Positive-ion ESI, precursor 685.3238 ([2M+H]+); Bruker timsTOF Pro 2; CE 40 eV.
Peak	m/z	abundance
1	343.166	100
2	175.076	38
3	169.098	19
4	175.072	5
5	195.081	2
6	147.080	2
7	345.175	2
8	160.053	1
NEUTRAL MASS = 342.1580
FORMULA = C19H22N2O4
FRAGMENTS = 343.166 C19H23N2O4+, 175.076 C11H11O2+, 169.098 C8H13N2O2+
GROUPS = amide, methoxy, benzene ring
SMILES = COCc1cc(C2CN(C(=O)C3CC3c3ccccc3OC)C2)no1
